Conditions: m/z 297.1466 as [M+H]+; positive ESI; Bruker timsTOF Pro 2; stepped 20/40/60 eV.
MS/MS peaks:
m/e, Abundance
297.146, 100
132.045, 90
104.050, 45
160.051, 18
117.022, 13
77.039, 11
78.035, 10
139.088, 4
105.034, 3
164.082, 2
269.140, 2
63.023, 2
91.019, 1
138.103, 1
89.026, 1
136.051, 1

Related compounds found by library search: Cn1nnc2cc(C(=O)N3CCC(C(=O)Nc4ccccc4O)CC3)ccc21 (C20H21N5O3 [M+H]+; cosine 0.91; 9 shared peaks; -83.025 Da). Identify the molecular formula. C15H16N6O. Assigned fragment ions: 160.051 C8H6N3O+; 104.050 C7H6N+; 78.035 C5H4N+; 77.039 C6H5+. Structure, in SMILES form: Cn1nc(C2CC2)cc1NC(=O)c1ccc2c(c1)nnn2C.
